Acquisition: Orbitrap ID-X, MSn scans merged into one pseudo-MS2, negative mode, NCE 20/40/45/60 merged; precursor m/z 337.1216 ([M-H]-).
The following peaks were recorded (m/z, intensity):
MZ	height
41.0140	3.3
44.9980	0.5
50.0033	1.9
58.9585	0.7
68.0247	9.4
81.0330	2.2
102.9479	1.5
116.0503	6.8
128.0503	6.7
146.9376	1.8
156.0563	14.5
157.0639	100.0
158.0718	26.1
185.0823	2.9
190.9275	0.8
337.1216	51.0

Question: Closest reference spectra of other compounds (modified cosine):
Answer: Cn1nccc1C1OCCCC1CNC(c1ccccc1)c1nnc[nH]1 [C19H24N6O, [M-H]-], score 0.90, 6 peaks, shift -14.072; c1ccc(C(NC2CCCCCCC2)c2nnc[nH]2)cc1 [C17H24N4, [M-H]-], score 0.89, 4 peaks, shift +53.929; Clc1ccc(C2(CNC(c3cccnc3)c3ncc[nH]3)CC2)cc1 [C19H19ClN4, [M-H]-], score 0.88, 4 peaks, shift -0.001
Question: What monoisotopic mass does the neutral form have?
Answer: 338.1298
Question: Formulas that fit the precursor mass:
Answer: C19H19ClN4 (-2.8 ppm), C14H16F2N6O2 (-4.2 ppm), C16H28ClFS2 (-4.8 ppm); 34 CHNOPSFCl formulas within 5 ppm
Question: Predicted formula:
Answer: C19H19ClN4
Question: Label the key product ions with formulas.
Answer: 158.0718 C9H8N3-, 157.0639 C9H7N3-, 156.0563 C9H6N3-
Question: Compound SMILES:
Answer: Clc1cccc(C2(CNC(c3ccccc3)c3ncn[nH]3)CC2)c1
